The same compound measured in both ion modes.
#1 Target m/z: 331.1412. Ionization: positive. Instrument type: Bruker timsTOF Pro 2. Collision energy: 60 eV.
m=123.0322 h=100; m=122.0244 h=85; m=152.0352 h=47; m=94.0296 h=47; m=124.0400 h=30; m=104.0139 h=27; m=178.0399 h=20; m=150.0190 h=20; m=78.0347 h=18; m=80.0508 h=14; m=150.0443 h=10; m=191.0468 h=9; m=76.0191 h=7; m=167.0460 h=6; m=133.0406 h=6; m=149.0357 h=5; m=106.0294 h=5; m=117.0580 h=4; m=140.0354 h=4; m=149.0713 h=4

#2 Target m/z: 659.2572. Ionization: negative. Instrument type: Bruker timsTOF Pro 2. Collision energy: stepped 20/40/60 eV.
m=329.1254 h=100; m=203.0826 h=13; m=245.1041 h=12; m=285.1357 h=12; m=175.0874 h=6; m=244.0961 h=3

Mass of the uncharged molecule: 330.1339 from 331.1412 as [M+H]+; 330.1322 from 659.2572 as [2M-H]-.
What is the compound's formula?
C16H18N4O4
Assigned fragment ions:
from the [2M-H]- precursor, 329.1254 C16H17N4O4-; 285.1357 C15H17N4O2-; 245.1041 C12H13N4O2-; 203.0826 C11H11N2O2-; 175.0874 C10H11N2O-
Structure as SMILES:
CC(C)C(NC(=O)c1cncc(C(=O)O)c1)c1nc(C2CC2)no1
